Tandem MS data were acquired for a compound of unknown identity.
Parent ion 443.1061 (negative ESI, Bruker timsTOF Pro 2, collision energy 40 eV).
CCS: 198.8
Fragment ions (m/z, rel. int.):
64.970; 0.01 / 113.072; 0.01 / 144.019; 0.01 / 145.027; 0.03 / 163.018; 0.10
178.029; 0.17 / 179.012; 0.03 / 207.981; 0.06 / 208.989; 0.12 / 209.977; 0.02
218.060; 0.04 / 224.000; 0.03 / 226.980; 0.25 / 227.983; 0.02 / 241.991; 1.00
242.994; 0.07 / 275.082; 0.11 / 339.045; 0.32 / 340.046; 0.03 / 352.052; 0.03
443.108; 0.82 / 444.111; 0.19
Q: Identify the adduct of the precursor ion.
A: [M-H]-
Q: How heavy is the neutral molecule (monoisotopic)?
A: 444.1131
Q: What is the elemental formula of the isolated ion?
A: C20H19F4N2O3S-
Q: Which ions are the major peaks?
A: 241.991 C7H4F4NO2S-; 208.989 C7H4F3O2S-; 163.018 C7H3F4-
Q: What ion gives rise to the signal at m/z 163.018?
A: C7H3F4-
Q: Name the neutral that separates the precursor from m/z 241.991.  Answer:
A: C13H15NO
Q: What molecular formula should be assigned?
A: C20H20F4N2O3S
Q: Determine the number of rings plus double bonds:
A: 10
Q: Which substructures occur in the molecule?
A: lactam, sulfonamide, benzene ring, trifluoromethyl, aryl fluoride
Q: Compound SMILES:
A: O=C1CC(CNS(=O)(=O)c2ccc(F)c(C(F)(F)F)c2)CN1CCc1ccccc1
